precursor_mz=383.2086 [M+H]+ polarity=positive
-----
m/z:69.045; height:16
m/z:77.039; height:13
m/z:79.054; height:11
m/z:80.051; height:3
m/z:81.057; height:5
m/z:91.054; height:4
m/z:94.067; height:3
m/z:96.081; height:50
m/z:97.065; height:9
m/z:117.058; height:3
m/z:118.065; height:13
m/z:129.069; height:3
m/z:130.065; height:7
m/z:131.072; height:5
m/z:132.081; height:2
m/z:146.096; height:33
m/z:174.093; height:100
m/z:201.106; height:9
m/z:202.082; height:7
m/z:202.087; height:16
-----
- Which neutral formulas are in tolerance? C18H33ClF2N2S (-2.0 ppm), C21H26N4O3 (+2.2 ppm), C11H27FN10O2S (-2.6 ppm), C21H29ClF2N2 (+6.8 ppm); 62 CHNOPSFCl formulas within 10 ppm
- From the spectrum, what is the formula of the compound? C21H26N4O3
- Write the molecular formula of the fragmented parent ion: C21H27N4O3+
- What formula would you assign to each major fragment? 202.087 C12H12NO2+; 174.093 C11H12NO+; 118.065 C8H8N+; 97.065 C6H9O+; 96.081 C6H10N+; 79.054 C6H7+; 77.039 C6H5+; 69.045 C3H5N2+
- Determine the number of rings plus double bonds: 11
- Structure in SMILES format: O=C(Cc1cccc(N2CCCC2=O)c1)NC1CC(Cn2ccnc2)CC1O
- Instrument: Bruker timsTOF Pro 2
- CE: 60 eV
- CCS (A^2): 188.9
